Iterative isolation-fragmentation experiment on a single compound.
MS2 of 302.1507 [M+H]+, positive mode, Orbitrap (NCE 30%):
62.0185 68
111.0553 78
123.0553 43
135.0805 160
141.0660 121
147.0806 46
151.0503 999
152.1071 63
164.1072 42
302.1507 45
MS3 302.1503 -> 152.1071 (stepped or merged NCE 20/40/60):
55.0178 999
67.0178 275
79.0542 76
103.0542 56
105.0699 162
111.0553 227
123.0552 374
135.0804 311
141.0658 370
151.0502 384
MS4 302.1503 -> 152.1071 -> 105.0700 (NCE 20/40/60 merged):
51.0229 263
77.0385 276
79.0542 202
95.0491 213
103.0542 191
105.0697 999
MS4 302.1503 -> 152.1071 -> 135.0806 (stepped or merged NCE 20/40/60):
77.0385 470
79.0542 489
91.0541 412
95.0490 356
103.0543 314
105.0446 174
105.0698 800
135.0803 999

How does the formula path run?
C16H20N3O3+ -(C7H6N2O2)-> C9H14NO+ -(CH5NO)-> C8H9+
C16H20N3O3+ -(C7H6N2O2)-> C9H14NO+ -(H3N)-> C9H11O+
Composition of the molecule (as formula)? C16H19N3O3
Structural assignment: COc1ccccc1CCNC(=O)Cn1cnc(C)cc1=O
